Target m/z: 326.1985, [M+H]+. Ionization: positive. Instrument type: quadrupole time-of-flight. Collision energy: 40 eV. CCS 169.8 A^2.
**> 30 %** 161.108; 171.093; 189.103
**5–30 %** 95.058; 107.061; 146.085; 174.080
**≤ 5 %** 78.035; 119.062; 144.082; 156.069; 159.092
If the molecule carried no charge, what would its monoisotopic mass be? 325.1903. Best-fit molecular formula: C18H23N5O. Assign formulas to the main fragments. 189.103 C11H13N2O+; 171.093 C11H11N2+; 161.108 C10H13N2+; 146.085 C9H10N2+; 107.061 C6H7N2+. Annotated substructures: amide; pyridine; pyrrolidine. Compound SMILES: CC1CN(c2ccccn2)CC1C(=O)N(C)CCc1cnccn1.
